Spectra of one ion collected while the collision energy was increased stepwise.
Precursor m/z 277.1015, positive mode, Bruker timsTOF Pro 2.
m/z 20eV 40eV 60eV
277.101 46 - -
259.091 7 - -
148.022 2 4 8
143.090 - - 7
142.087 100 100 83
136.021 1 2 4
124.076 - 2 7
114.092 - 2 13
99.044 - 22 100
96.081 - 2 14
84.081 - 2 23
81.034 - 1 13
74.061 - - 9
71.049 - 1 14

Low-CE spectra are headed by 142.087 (C7H12NO2+); high-CE spectra are headed by 99.044 (C5H7O2+).
Adduct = [M+H]+
Formula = C14H16N2O2S
Name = 1-[(1,3-benzothiazol-2-yl)methyl]piperidine-3-carboxylic acid
Smiles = O=C(O)C1CCCN(Cc2nc3ccccc3s2)C1
